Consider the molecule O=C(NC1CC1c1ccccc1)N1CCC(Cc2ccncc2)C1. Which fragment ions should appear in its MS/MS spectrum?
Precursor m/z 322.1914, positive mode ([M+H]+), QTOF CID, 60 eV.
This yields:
(130.066 100) (118.066 61) (117.058 48) (144.081 32) (132.081 29) (91.055 24) (146.097 14) (93.058 13) (115.055 12) (92.050 10) (106.065 10) (117.070 7) (143.074 5) (120.045 5) (189.103 4) (120.081 4) (80.050 3) (134.097 2) (77.040 2) (129.071 2)
Collision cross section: 168.9
